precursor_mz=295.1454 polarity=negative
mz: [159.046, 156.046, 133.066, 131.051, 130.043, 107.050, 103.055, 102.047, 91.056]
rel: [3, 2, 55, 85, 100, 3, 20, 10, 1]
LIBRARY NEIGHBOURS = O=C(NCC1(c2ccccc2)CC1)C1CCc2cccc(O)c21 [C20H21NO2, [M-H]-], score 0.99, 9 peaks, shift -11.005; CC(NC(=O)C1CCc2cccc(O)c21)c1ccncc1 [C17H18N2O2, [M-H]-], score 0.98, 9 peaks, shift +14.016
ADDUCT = [M-H]-
NEUTRAL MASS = 296.1525
FORMULA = C18H20N2O2
SMILES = O=C(NCCCc1cccnc1)C1CCc2cccc(O)c21
INSTRUMENT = Bruker timsTOF Pro 2
COLLISION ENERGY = 60 eV
CCS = 170.0
